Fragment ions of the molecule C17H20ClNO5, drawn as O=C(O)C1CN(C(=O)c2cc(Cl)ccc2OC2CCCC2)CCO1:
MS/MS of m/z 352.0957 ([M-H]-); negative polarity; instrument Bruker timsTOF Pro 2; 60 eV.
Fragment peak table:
# m/z intensidad
126.995 100
151.990 11
196.018 7
81.033 2
